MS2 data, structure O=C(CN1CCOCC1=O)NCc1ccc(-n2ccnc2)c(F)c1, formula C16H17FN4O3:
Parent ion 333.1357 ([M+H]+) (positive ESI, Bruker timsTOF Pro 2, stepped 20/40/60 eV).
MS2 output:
- high, over 30%: 176.0748,333.1366
- mid, 5 to 30%: 86.0607,114.0554,148.0562,175.0672,192.0938,218.0732
- low, up to 5%: 142.0504,156.0685,162.0594,190.0780
CCS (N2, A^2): 180.5
